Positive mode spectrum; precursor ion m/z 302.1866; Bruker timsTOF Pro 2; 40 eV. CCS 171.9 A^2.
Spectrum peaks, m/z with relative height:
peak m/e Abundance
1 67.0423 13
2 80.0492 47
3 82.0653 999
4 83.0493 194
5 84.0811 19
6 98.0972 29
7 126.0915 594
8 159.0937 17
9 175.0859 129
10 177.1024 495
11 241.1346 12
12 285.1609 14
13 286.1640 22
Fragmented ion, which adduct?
[M+H]+
Theoretical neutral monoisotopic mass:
301.1790
Precursor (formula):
C17H24N3O2+
Key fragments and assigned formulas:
177.1024 C10H13N2O+; 126.0915 C7H12NO+; 82.0653 C5H8N+
Looking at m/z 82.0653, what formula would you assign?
C5H8N+
What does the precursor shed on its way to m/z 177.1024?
C7H11NO
Which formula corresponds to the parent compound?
C17H23N3O2
Rings/DBs:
8
What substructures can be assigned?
amide; lactam; secondary amine; benzene ring; piperidine
Output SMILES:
O=C(CC1CCNCC1)Nc1ccc(N2CCCC2=O)cc1
